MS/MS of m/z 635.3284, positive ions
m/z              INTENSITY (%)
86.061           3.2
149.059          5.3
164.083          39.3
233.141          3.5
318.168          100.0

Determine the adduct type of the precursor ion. [2M+H]+
Neutral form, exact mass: 317.1600
Chemical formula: C14H19N7O2
Fragment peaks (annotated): 318.168 C14H20N7O2+; 233.141 C12H17N4O+; 164.083 C8H10N3O+
What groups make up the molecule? alcohol, urea, pyridine, pyrrolidine
Structural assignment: CN(C)c1ccc(NC(=O)N2CC(O)C(n3ccnn3)C2)cn1
Which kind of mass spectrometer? Bruker timsTOF Pro 2
CE: 20/40/60 eV combined
Collision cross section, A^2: 290.6
